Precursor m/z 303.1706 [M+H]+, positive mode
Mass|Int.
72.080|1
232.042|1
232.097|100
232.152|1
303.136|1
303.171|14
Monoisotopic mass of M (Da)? 302.1630. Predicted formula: C17H22N2O3. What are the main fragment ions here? 232.097 C13H14NO3+. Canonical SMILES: COc1ccc(OC)c2c(=O)c(CN3CCCC3)c(C)[nH]c12. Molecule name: 5,8-dimethoxy-2-methyl-3-(1-pyrrolidinylmethyl)-4-quinolinol. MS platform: Orbitrap ID-X. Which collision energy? NCE 15%.
